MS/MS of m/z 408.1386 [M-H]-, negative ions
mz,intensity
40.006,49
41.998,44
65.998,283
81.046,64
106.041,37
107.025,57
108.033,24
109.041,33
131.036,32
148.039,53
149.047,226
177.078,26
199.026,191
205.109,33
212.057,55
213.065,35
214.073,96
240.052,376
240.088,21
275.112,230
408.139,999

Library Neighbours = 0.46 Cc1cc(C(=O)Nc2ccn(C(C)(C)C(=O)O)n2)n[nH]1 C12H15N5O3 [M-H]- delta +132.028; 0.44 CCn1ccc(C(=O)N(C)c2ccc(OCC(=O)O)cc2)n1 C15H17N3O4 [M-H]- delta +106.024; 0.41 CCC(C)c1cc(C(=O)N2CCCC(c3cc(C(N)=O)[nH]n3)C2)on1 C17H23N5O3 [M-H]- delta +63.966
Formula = C17H18F3N7O2
Smiles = Cc1c(C(=O)N2CCN(CC(F)(F)F)CC2)cnn1-c1nn2cccc2c(=O)[nH]1
Instrument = Orbitrap ID-X, MSn scans merged into one pseudo-MS2
Collision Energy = NCE 20/40/60 merged
